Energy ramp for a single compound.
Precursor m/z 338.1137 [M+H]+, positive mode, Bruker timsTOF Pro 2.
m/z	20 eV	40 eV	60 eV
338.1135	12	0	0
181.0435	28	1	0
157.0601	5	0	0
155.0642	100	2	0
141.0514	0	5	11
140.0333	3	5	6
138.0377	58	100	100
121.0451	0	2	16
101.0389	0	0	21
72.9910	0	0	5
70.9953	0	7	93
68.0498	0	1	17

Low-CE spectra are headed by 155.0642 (C7H11N2S+); high-CE spectra are headed by 138.0377 (C7H8NS+).
1. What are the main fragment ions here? 181.0435 C8H9N2OS+, 155.0642 C7H11N2S+, 141.0514 C8H7F2+, 138.0377 C7H8NS+, 121.0451 C8H6F+, 101.0389 C8H5+
2. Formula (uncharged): C16H17F2N3OS
3. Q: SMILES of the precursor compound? O=C(NCCc1cc(F)ccc1F)NCc1csc(C2CC2)n1
4. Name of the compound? 3-[(2-cyclopropyl-1,3-thiazol-4-yl)methyl]-1-[2-(2,5-difluorophenyl)ethyl]urea
